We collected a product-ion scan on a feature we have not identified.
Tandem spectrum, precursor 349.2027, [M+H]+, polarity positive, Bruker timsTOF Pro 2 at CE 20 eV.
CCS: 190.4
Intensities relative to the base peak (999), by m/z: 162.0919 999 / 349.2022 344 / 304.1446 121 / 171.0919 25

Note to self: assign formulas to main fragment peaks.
304.1446 C19H18N3O+, 162.0919 C10H12NO+
Q: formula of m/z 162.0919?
C10H12NO+
From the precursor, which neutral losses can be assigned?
C2H7N (dimethylamine or ethylamine) to 304.1446
What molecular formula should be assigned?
C21H24N4O
What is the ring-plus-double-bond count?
12
Elucidated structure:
CN(C)Cc1ccccc1C(=O)NCc1cccc(-c2cnn(C)c2)c1
